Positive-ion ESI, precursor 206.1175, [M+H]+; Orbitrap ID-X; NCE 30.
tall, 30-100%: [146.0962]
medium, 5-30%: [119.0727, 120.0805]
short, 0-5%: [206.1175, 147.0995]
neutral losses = C2H4O2 (acetic acid) to 146.0962
formula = C12H15NO2
name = 3-(2,3-dihydro-1H-indol-1-yl)butanoic acid
smiles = CC(CC(=O)O)N1CCc2ccccc21
